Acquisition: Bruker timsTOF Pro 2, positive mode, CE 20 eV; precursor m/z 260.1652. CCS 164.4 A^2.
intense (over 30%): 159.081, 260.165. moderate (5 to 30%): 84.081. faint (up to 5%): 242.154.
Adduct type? [M+H]+
Which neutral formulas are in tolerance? C13H22FNO3 (-1.7 ppm), C16H21NO2 (+2.7 ppm), C11H22ClN5 (+6.0 ppm), C11H21F4NO (+7.7 ppm), C9H18FN7O (+8.6 ppm); 7 CHNOPSFCl formulas within 10 ppm
Formula: C16H21NO2
Formula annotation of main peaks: 159.081 C11H11O+, 84.081 C5H10N+
SMILES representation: c12ccc(C(=O)N3CCCC3CO)cc1CCCC2
What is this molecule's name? [(2S)-1-(5,6,7,8-tetrahydronaphthalene-2-carbonyl)pyrrolidin-2-yl]methanol
